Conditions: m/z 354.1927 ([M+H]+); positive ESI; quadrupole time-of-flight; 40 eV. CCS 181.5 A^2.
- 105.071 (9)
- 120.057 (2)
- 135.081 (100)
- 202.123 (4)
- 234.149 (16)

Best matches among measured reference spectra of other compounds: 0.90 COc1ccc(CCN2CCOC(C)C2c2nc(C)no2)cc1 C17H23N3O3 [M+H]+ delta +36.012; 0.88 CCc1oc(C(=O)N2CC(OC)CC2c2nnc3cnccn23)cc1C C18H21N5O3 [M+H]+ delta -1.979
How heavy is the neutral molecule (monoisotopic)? 353.1852
Possible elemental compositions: C10H25FN9O2P (+0.4 ppm), C19H23N5O2 (+0.7 ppm), C15H28FNO7 (+1.3 ppm), C14H23F4N5O (+4.4 ppm), C13H28ClN5O4 (+6.9 ppm); 33 CHNOPSFCl formulas within 10 ppm
What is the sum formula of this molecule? C19H23N5O2
Molecular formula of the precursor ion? C19H24N5O2+
Key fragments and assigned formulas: 234.149 C14H20NO2+; 202.123 C13H16NO+; 135.081 C9H11O+; 105.071 C8H9+
Please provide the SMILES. COc1ccc(CCN2CC(OC)CC2c2nnc3cnccn23)cc1
Proper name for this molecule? (2S,4R)-4-methoxy-1-[2-(4-methoxyphenyl)ethyl]-2-{[1,2,4]triazolo[4,3-a]pyrazin-3-yl}pyrrolidine
